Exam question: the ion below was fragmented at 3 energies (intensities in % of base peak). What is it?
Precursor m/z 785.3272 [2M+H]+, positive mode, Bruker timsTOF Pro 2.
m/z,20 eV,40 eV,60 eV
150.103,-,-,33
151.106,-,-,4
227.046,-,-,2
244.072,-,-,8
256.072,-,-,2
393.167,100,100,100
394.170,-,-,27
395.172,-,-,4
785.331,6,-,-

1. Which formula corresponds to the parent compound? C20H20N6O3
2. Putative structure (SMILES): c1(C)noc2nc(-c3ccco3)cc(C(=O)NCc3nnc4n3CCCCC4)c12
